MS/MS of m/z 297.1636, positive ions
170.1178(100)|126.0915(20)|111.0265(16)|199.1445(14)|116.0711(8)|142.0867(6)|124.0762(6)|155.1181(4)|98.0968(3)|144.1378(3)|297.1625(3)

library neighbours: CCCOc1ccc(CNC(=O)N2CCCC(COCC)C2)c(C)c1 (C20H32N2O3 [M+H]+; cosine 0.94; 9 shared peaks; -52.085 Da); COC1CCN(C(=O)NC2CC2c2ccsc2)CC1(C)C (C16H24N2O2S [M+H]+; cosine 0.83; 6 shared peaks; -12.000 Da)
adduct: [M+H]+
candidate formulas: C23H20 (-0.6 ppm), C15H24N2O2S (+1.6 ppm), C10H19F3N6O (-3.1 ppm), C13H26FO4P (+3.5 ppm), C12H26Cl2N4 (+9.7 ppm); 24 CHNOPSFCl formulas within 10 ppm
formula: C15H24N2O2S
fragments: 199.1445 C10H19N2O2+, 170.1178 C9H16NO2+, 142.0867 C7H12NO2+, 126.0915 C7H12NO+, 111.0265 C6H7S+
smiles: CCOCC1CCCN(C(=O)NCc2sccc2C)C1
instrument: Bruker timsTOF Pro 2
collision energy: 20 eV
ccs: 167.2
